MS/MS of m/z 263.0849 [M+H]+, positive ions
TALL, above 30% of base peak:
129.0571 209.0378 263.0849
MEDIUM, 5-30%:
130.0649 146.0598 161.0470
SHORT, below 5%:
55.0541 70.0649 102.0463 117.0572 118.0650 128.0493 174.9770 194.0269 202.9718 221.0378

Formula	C13H14N2O2S
Smiles	c12cccnc1ccc(S(=O)(=O)NCC1CC1)c2
Instrument	Orbitrap ID-X
Collision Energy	merged NCE 20/45/60
